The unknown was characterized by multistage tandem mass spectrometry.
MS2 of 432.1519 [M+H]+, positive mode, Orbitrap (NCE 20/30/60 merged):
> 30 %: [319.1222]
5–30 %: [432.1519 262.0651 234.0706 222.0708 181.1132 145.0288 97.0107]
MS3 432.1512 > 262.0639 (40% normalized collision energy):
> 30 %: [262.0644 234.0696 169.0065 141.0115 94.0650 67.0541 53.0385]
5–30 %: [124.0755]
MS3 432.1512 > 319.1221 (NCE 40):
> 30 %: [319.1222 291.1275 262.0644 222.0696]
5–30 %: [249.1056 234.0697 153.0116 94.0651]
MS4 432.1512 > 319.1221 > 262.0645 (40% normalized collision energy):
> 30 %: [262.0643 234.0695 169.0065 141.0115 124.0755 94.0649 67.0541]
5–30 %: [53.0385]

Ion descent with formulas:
C20H26N5O2S2+ -(C8H14N2S)-> C12H12N3O2S+
C20H26N5O2S2+ -(C5H7NS)-> C15H19N4O2S+ -(C3H7N)-> C12H12N3O2S+
formula: C20H25N5O2S2
smiles: O=C(CSc1ccc(N2CCCC(C(=O)NC3CC3)C2)nn1)NCc1cccs1
name: N-CYCLOPROPYL-1-{6-[({[(THIOPHEN-2-YL)METHYL]CARBAMOYL}METHYL)SULFANYL]PYRIDAZIN-3-YL}PIPERIDINE-3-CARBOXAMIDE
